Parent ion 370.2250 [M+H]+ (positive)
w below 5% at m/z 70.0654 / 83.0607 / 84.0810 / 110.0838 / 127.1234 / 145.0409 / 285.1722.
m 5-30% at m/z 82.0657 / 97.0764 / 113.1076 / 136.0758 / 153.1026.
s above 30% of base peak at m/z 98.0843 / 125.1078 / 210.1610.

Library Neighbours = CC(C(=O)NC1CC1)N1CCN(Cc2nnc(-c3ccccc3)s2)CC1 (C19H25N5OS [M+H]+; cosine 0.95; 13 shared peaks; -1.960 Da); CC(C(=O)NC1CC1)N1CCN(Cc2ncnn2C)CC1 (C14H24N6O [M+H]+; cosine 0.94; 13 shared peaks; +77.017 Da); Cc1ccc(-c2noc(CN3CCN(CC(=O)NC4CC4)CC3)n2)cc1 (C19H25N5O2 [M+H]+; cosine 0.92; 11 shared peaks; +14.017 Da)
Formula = C20H27N5O2
Fragments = 210.1610 C11H20N3O+; 125.1078 C7H13N2+; 98.0843 C5H10N2+
Smiles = CC(C(=O)NC1CC1)N1CCN(CCc2nc(-c3ccccc3)no2)CC1
Instrument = Bruker timsTOF Pro 2
Collision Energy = 40 eV
Ccs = 188.4
